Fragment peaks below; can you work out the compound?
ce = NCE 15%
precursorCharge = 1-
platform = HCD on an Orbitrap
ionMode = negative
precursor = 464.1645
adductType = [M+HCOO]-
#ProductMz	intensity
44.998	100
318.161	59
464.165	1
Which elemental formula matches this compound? C24H25N3O2S. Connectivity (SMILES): Cc1cnc2n(c1=O)C(CC(=O)NCCC(c1ccccc1)c1ccccc1)CS2.
